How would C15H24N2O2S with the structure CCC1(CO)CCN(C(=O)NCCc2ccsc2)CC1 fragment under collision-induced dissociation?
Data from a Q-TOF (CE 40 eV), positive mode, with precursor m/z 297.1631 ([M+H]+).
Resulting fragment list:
strong (>30%): 84.081 [C5H10N+] 111.027 [C6H7S+] 126.128 [C8H16N+] 144.139 [C8H18NO+]
medium (5-30%): 67.055 [C5H7+] 69.070 [C5H9+] 70.065 [C4H8N+] 81.070 [C6H9+] 88.040 97.102 [C7H13+] 98.099 109.102 [C8H13+] 110.097 [C7H12N+] 114.056 124.113 [C8H14N+] 170.118 [C9H16NO2+]
